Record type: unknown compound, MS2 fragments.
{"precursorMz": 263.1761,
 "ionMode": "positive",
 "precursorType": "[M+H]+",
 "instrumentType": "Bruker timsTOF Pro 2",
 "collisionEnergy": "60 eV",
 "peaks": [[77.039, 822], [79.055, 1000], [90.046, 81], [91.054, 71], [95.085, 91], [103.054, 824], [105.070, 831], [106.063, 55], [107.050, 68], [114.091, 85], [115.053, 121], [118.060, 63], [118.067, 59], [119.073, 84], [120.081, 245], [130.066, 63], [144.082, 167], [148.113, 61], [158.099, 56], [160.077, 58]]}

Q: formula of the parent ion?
C15H23N2O2+
Seeing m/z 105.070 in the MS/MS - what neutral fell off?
C7H14N2O2
Substructure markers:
77.039 = phenyl
Give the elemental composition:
C15H22N2O2
Substructures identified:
amide, benzene ring
Any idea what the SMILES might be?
CCCNC(=O)CCC(=O)Nc1c(C)cccc1C
